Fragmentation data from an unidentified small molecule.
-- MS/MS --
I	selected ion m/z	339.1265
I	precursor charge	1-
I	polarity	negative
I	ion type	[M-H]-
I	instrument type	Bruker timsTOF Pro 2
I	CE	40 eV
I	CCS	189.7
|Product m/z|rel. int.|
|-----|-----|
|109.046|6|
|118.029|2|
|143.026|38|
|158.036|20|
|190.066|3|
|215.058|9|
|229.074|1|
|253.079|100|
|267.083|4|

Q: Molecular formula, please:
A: C18H17FN4O2
Q: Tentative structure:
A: Cc1ccc(C(=O)Nc2ccc(-c3nnc(N(C)C)o3)cc2)cc1F
